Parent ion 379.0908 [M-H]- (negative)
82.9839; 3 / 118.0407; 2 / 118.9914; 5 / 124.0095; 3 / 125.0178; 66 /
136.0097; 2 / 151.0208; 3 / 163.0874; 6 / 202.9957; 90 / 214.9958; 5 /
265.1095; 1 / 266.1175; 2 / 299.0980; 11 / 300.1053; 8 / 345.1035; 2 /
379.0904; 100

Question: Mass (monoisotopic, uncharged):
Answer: 380.0977
Question: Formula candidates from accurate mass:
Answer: C16H20N4O3S2 (+1.0 ppm), C10H18Cl2N10O2 (-2.8 ppm), C13H19ClF2N6OS (-4.4 ppm), C9H23ClFN6O3PS (+4.8 ppm), C16H20F4N2S2 (-6.1 ppm); 167 CHNOPSFCl formulas within 10 ppm
Question: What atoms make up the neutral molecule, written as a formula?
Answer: C16H20N4O3S2
Question: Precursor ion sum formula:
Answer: C16H19N4O3S2-
Question: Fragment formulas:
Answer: 300.1053 C15H16N4OS-, 299.0980 C15H15N4OS-, 202.9957 C6H7N2O2S2-, 163.0874 C9H11N2O-, 125.0178 C5H5N2S-
Question: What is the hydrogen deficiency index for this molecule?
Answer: 9
Question: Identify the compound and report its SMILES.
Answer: C1CN(C(=O)c2cccc(N(C)C)c2)Cc2sc(NS(C)(=O)=O)nc21
Question: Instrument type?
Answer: Bruker timsTOF Pro 2
Question: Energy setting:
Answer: stepped 20/40/60 eV
Question: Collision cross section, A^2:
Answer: 191.0
